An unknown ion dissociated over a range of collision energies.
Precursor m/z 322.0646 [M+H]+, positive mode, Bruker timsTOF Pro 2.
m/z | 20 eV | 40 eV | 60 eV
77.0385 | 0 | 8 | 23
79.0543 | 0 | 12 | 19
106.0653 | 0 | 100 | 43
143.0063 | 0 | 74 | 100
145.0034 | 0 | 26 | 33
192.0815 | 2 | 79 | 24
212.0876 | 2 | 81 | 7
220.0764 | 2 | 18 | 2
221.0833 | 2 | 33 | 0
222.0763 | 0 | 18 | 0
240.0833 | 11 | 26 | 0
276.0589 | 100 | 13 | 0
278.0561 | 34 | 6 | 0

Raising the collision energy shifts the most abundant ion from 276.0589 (C15H12ClFNO+) to 143.0063 (C7H5ClF+).
1. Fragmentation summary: 276.0589 C15H12ClFNO+; 240.0833 C15H11FNO+; 221.0833 C15H11NO+; 212.0876 C14H11FN+; 143.0063 C7H5ClF+; 106.0653 C7H8N+; 79.0543 C6H7+; 77.0385 C6H5+
2. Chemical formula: C16H13ClFNO3
3. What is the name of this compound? 2-{3-[2-(2-chloro-6-fluorophenyl)acetamido]phenyl}acetic acid
4. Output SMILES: O=C(O)Cc1cccc(NC(=O)Cc2c(F)cccc2Cl)c1
